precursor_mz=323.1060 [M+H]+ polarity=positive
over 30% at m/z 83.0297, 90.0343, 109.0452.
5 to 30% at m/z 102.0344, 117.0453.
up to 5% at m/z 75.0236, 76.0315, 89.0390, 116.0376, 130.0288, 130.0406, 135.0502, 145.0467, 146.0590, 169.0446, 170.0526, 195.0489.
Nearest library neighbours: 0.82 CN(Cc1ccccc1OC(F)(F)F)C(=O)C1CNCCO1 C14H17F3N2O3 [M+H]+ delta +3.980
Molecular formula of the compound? C16H11FN6O
SMILES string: Fc1ccc(Cc2noc(-c3cccc(-n4cnnn4)c3)n2)cc1
Which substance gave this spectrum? 1-(3-{3-[(4-fluorophenyl)methyl]-1,2,4-oxadiazol-5-yl}phenyl)-1H-1,2,3,4-tetrazole
MS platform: Bruker timsTOF Pro 2
CE: 60 eV
Collision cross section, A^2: 249.1
